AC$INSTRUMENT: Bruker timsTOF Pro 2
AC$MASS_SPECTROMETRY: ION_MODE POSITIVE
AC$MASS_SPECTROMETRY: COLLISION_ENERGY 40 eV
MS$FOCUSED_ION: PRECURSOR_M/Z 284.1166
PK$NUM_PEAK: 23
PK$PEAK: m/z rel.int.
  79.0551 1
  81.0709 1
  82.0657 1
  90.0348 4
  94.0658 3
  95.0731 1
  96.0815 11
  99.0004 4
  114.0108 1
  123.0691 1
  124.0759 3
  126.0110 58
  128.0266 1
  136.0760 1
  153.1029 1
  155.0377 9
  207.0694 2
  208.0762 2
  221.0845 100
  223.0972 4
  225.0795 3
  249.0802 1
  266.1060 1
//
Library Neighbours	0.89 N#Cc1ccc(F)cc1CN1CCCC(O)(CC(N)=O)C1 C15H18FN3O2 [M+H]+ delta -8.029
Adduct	[M+H]+
Candidate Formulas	C8H15F2N5O4 (+0.4 ppm), C13H18ClN3O2 (+2.0 ppm), C11H23ClNO3P (-3.8 ppm), C10H18FNO7 (+9.2 ppm); 22 CHNOPSFCl formulas within 10 ppm
Formula	C13H18ClN3O2
Fragments	221.0845 C12H14ClN2+; 155.0377 C7H8ClN2+; 126.0110 C6H5ClN+; 96.0815 C6H10N+; 90.0348 C6H4N+
Rdbe	6
Groups	amide; alcohol; tertiary amine; pyridine; piperidine; aryl chloride
Smiles	O=C(N)CC1(O)CCCN(Cc2ccncc2Cl)C1
Name	2-{1-[(3-chloropyridin-4-yl)methyl]-3-hydroxypiperidin-3-yl}acetamide
